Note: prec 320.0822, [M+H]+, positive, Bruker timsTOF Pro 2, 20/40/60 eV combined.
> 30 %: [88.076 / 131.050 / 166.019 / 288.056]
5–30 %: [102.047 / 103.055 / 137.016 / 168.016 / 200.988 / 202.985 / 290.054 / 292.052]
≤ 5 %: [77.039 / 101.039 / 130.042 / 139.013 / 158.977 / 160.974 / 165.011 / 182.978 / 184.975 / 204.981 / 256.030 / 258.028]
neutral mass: 319.0742
fragments: 288.056 C13H16Cl2NO2+, 131.050 C9H7O+, 88.076 C4H10NO+
neutral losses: CH4O (methanol) to 288.056
formula: C14H19Cl2NO3
groups: alcohol; methoxy; tertiary amine; benzene ring; aryl chloride
smiles: COC(CN(C)C1c2cc(Cl)cc(Cl)c2CC1O)OC
name: 4,6-dichloro-1-[(2,2-dimethoxyethyl)(methyl)amino]-2,3-dihydro-1H-inden-2-ol
